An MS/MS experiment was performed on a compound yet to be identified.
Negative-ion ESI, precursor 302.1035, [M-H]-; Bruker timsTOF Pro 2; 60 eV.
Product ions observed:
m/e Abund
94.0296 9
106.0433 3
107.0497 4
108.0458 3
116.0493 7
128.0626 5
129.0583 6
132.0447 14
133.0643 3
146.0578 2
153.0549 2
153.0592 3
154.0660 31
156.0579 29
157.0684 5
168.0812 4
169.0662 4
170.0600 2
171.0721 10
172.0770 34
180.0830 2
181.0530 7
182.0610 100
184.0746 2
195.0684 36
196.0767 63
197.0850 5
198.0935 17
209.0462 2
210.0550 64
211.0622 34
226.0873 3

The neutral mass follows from [M-H]- as 302.1035 + 1.0073 = 303.1108 Da.
Accurate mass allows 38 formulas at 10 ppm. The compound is C16H17NO5 (+0.3 ppm, 9 rings plus double bonds).
Fragments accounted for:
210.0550 C13H8NO2-, loss of C3H8O3
198.0935 C13H12NO-, loss of C3H4O4
196.0767 C13H10NO-, loss of C3H6O4
132.0447 C8H6NO-, loss of C8H10O4
129.0583 C9H7N-, loss of C7H9O5
116.0493 C8H6N-, loss of C8H10O5
94.0296 C5H4NO-, loss of C11H12O4
Each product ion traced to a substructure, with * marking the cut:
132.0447 *NC(=O)c1cc(C)ccc1*
With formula C16H17NO5, the structure that explains the spectrum is COc1ccc(C)cc1C(=O)NCc1cc(C(=O)O)c(C)o1.
Be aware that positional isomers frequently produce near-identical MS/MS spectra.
